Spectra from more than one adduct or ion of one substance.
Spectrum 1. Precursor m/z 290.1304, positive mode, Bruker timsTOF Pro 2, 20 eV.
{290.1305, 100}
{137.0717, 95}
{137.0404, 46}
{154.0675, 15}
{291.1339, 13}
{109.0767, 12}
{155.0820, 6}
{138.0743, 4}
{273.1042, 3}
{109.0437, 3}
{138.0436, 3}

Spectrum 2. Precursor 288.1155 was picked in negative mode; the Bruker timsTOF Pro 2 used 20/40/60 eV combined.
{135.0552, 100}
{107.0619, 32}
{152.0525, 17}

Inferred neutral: 289.1231 from 290.1304 as [M+H]+; 289.1228 from 288.1155 as [M-H]-
Anyone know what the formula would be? C15H16FN3O2. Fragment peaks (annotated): from the [M+H]+ precursor, 273.1042 C15H14FN2O2+; 154.0675 C8H9FNO+; 137.0404 C8H6FO+; 109.0437 C7H6F+. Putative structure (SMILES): Cc1c(F)cccc1C(=O)NC1(c2ncc[nH]2)CCOC1. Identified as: 3-fluoro-N-[3-(1H-imidazol-2-yl)oxolan-3-yl]-2-methylbenzamide.
